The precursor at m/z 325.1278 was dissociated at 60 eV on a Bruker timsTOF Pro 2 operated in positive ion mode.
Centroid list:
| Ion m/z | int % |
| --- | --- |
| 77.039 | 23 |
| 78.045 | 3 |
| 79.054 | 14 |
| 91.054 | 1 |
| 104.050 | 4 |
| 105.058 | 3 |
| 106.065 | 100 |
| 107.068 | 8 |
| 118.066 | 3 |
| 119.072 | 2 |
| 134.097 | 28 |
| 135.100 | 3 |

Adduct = [M+H]+
Formula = C17H16N4O3
Smiles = CCN(Cc1nc(-c2cccc([N+](=O)[O-])c2)no1)c1ccccc1
